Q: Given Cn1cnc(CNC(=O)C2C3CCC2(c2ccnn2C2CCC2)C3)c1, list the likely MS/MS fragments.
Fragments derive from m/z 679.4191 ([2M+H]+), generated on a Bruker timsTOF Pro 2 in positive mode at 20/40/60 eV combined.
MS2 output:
340.214:999[C19H26N5O+] 286.167:30[C15H20N5O+] 147.091:24[C9H11N2+] 112.089:23[C5H10N3+] 95.061:131[C5H7N2+]
Ion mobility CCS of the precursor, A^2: 249.7
